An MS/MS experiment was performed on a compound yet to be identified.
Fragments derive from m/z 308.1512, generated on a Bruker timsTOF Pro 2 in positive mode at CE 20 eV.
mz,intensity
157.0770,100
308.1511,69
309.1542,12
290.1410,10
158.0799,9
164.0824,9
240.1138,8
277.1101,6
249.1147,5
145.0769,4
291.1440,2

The [M+H]+ assignment implies a neutral mass of 308.1512 - 1.0073 = 307.1439 Da.
Note: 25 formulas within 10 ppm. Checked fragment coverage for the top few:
C14H18FN5O2 -1.7 ppm, 86%
C17H17N5O +2.0 ppm, 86%
C15H22N3O2P -3.4 ppm, 81%
C16H22ClN3O -4.0 ppm, 81%
C9H21N7O3S +4.1 ppm, 84%
Rather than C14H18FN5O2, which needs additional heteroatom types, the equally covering C17H17N5O is selected (+2.0 ppm, RDBE 12).
Working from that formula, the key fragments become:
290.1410 C17H16N5+, loss of water (H2O)
277.1101 C16H13N4O+, loss of methylamine (CH5N)
249.1147 C15H13N4+, loss of C2H5NO
240.1138 C14H14N3O+, loss of C3H4N2
164.0824 C8H10N3O+, loss of C9H8N2
157.0770 C10H9N2+, loss of C7H9N3O
145.0769 C9H9N2+, loss of C8H9N3O
We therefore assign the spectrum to O=C(NC)c1cccc(NCc2ccc(-n3cccn3)cc2)n1, a compound of formula C17H17N5O.
